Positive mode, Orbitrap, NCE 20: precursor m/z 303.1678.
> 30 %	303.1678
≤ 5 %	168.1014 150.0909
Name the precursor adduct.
[M+H]+
What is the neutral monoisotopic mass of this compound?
302.1606
Best-fit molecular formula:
C15H21F3N2O
What's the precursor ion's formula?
C15H22F3N2O+
What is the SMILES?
COc1c(C)cnc(CN2CCC(C(F)(F)F)CC2)c1C
